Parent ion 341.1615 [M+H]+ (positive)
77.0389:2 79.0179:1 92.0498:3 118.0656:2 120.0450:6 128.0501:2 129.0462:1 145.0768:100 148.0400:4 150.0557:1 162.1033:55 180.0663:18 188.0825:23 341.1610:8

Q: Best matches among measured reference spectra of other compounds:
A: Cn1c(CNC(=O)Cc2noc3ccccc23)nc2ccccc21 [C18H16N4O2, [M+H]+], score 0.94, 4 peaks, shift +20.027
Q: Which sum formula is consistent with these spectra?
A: C18H20N4O3
Q: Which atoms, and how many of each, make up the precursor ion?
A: C18H21N4O3+
Q: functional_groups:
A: ester; amide; methoxy; benzene ring; imidazole
Q: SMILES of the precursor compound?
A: n1(C)c(CNC(=O)c2[nH]c(C)c(C(=O)OC)c2C)nc2ccccc21
Q: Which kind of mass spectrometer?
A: Bruker timsTOF Pro 2
Q: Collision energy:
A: 20/40/60 eV combined
Q: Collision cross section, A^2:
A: 188.2
